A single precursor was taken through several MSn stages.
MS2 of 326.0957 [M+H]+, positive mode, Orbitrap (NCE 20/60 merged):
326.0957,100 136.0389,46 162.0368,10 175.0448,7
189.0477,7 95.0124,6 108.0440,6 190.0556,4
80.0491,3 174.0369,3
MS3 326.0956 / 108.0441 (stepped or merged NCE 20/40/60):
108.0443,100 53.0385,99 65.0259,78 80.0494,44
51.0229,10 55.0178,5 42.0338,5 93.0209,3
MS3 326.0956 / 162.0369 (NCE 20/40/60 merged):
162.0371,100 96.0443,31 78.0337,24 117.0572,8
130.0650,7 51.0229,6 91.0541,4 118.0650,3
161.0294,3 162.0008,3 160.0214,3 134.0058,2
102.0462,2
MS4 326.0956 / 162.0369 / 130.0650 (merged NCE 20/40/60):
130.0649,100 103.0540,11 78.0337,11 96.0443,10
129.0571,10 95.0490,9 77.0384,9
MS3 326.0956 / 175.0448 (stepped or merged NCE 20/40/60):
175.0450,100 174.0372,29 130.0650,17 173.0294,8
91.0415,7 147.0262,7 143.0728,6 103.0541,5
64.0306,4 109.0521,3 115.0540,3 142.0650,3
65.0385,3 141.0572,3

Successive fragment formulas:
C17H16N3O2S+, minus C11H10N2OS gives C6H6NO+
C17H16N3O2S+, minus C8H8N2O2 gives C9H8NS+, minus S gives C9H8N+
C17H16N3O2S+, minus C7H7N2O2 gives C10H9NS+
Question: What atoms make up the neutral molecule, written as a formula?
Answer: C17H15N3O2S
Question: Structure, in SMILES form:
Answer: COc1ccc(C(=O)NCc2ccnc(-c3cccs3)c2)cn1
